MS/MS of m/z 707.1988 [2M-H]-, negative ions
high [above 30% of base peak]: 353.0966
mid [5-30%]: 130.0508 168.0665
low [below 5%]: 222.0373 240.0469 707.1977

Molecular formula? C16H16F2N2O5
Label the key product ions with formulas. 168.0665 C8H10NO3-, 130.0508 C5H8NO3-
What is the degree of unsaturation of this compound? 9
Report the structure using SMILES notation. O=C(O)C1CN(C(=O)C2CC(=O)N(c3cc(F)cc(F)c3)C2)CCO1
Title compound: 4-[1-(3,5-difluorophenyl)-5-oxopyrrolidine-3-carbonyl]morpholine-2-carboxylic acid
Instrument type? Bruker timsTOF Pro 2
CE: stepped 20/40/60 eV
Collision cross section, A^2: 243.7
